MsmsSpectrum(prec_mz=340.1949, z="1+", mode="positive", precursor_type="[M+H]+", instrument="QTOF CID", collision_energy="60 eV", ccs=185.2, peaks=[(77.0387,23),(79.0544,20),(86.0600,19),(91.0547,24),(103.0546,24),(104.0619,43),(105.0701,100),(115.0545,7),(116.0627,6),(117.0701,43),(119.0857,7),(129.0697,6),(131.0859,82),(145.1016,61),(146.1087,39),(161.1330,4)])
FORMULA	C18H29NO3S
SMILES	CCCS(=O)(=O)C(C)C(=O)NCCc1ccc(C(C)(C)C)cc1
